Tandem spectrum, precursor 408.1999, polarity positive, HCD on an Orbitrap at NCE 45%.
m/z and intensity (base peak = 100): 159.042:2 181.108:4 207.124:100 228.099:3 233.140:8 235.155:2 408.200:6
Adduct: [M+H]+
Formula: C20H24F3N5O
Smiles: FC(F)(F)c1cccc(CN2CCN(c3nccc(N4CCOCC4)n3)CC2)c1
